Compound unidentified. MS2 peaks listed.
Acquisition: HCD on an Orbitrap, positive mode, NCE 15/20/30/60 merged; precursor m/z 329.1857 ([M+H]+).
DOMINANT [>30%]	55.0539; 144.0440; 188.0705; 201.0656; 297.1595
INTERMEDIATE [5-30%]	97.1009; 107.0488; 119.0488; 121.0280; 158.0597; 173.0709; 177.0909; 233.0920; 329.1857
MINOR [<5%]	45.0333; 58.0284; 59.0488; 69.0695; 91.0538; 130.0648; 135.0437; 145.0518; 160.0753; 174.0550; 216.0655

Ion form [M+H]+; neutral M computed as 329.1857 - 1.0073 = 328.1784.
The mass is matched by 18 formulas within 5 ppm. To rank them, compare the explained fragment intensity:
C19H24N2O3 -0.8 ppm, 100%
C9H22F2N8O3 +0.4 ppm, 78%
C12H24N8OS -2.9 ppm, 78%
The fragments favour C19H24N2O3 (-0.8 ppm; RDBE 9).
What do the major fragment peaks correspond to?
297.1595 C18H21N2O2+, loss of methanol (CH4O)
201.0656 C11H9N2O2+, loss of C8H16O
188.0705 C11H10NO2+, loss of C8H15NO
144.0440 C9H6NO+, loss of C10H19NO2
55.0539 C4H7+, loss of C15H18N2O3
Fragment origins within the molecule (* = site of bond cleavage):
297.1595 *C(=O)c1cn(CC(=O)NC2CCCCCC2)c2ccccc12
201.0656 *NC(=O)Cn1cc(C(*)=O)c2ccccc21
188.0705 *Cn1cc(C(=O)OC)c2ccccc21
144.0440 *C(=O)c1cn(*)c2ccccc12
The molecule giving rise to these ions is COC(=O)c1cn(CC(=O)NC2CCCCCC2)c2ccccc12 (C19H24N2O3).
